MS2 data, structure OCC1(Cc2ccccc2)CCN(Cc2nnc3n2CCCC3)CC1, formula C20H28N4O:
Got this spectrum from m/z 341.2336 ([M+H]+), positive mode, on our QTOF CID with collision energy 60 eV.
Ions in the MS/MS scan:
**> 30 %** 91.055	109.089	110.097	96.082
**5–30 %** 218.154	129.070	108.081	128.062
Collision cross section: 189.0
